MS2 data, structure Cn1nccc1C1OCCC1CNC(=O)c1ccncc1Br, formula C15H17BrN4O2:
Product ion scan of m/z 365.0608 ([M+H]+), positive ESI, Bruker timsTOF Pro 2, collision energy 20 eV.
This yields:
<mz>83.0496 147.0924 153.1026 165.1027 183.9398 212.9671 283.0078 365.0611</mz>
<relInt>10.0 3.9 61.0 100.0 6.0 4.0 5.1 71.1</relInt>
<ion>"C5H7O+" "C9H11N2+" "C8H13N2O+" "C9H13N2O+" "C6H3BrNO+" "C7H6BrN2O+" "C11H12BrN2O2+" "C15H18BrN4O2+"</ion>
